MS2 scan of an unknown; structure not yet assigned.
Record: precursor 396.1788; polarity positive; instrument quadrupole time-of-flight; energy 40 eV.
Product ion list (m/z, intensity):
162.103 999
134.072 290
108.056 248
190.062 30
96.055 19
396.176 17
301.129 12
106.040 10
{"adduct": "[M+H]+", "fragments": "190.062 C9H8N3O2+, 162.103 C9H12N3+, 134.072 C7H8N3+, 108.056 C5H6N3+", "formula": "C19H21N7O3", "smiles": "Cn1c(=O)c2ccc(C(=O)NC3CCCN(c4ncccn4)C3)nc2n(C)c1=O"}
